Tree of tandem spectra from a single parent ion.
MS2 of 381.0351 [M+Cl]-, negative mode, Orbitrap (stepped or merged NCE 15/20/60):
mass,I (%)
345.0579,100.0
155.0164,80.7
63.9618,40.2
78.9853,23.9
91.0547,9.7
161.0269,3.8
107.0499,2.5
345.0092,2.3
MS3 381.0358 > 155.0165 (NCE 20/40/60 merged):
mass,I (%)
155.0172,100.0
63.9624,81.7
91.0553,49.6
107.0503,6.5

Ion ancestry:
C13H18ClN2O5S2- -(C6H11ClN2O3S)-> C7H7O2S-
Q: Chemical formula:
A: C13H18N2O5S2
Q: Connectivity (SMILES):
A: Cc1ccc(S(=O)(=O)NNC(=O)CC2CCS(=O)(=O)C2)cc1
